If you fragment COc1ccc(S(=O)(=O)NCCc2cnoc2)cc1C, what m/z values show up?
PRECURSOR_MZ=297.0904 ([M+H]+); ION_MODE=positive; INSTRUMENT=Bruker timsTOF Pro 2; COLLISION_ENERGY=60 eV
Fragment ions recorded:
77.040 411 [C6H5+]; 78.047 217 [C6H6+]; 79.055 30 [C6H7+]; 83.061 132 [C4H7N2+]; 91.055 999 [C7H7+]; 94.030 22 [C5H4NO+]; 94.043 58; 95.061 78 [C5H7N2+]; 105.034 324 [C7H5O+]; 106.042 210 [C7H6O+]; 109.066 59 [C7H9O+]; 111.056 96 [C5H7N2O+]; 121.065 40 [C8H9O+]; 137.061 45
